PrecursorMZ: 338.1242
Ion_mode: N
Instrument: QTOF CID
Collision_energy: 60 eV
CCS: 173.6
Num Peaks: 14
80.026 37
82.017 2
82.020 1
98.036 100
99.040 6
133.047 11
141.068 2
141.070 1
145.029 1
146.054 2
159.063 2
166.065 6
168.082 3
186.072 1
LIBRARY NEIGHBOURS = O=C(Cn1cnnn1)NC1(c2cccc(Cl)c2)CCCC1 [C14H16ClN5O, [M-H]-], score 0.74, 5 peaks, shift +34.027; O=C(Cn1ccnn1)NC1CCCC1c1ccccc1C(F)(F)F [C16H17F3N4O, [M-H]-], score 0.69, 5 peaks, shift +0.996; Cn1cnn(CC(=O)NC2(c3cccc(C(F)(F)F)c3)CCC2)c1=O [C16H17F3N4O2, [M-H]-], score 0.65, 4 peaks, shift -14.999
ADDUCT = [M-H]-
CANDIDATE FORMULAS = C15H16F3N5O (+2.3 ppm), C11H23Cl2N7O (-7.8 ppm), C14H24ClF2N3S (-9.7 ppm); 48 CHNOPSFCl formulas within 10 ppm
FORMULA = C15H16F3N5O
GROUPS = amide; benzene ring; trifluoromethyl
NAME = 2-(1H-1,2,3,4-tetrazol-1-yl)-N-{2-[2-(trifluoromethyl)phenyl]cyclopentyl}acetamide
SMILES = O=C(Cn1cnnn1)NC1CCCC1c1ccccc1C(F)(F)F
